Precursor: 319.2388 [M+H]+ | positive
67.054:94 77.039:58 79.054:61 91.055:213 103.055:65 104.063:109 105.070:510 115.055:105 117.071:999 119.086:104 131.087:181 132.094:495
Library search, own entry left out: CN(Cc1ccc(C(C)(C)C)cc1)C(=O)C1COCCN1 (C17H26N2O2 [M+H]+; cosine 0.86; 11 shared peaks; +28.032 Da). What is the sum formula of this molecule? C19H30N2O2. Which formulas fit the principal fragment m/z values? 132.094 C10H12+; 131.087 C10H11+; 117.071 C9H9+; 115.055 C9H7+; 91.055 C7H7+. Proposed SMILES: CCC(C)(C)c1ccc(CNC(=O)N(C)CC2CC(O)C2)cc1. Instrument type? Bruker timsTOF Pro 2. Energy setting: 60 eV. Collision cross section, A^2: 186.7.
